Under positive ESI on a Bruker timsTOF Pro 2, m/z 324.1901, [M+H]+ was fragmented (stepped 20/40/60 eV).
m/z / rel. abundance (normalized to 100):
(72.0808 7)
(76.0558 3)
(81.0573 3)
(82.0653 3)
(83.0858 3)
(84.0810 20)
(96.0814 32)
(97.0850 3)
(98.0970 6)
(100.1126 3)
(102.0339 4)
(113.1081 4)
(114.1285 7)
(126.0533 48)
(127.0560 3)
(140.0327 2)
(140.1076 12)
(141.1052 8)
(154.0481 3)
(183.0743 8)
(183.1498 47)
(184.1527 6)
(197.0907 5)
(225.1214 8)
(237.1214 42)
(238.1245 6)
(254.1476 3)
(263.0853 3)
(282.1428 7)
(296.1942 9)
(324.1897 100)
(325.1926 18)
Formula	C14H24F3N3O2
Smiles	CC(C)N1C(=O)CN(CC(=O)N(C)CC(F)(F)F)CC1(C)C
